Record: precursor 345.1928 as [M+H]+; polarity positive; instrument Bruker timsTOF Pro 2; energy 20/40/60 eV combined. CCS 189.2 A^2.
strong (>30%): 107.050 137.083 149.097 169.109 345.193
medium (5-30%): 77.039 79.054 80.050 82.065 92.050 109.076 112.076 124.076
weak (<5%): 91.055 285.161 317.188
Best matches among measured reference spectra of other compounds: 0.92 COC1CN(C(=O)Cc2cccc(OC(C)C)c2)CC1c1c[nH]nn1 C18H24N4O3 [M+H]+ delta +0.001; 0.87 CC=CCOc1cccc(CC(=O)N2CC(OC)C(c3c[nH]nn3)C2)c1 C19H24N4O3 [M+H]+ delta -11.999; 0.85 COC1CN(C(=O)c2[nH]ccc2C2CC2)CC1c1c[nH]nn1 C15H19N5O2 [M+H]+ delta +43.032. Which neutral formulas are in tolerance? C11H24N10OS (0.0 ppm), C18H24N4O3 (+2.0 ppm), C17H28O7 (+5.9 ppm), C15H25F5N2O (-9.2 ppm); 43 CHNOPSFCl formulas within 10 ppm. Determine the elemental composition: C18H24N4O3. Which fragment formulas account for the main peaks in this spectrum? 169.109 C7H13N4O+; 149.097 C10H13O+; 137.083 C6H9N4+; 124.076 C7H10NO+; 112.076 C6H10NO+; 107.050 C7H7O+; 92.050 C6H6N+; 80.050 C5H6N+. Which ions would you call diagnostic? 91.055 = benzyl/tropylium; 77.039 = phenyl. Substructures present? amide, methoxy, benzene ring, pyrrolidine. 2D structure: C1C(c2c[nH]nn2)C(OC)CN1C(=O)Cc1cccc(OCCC)c1.
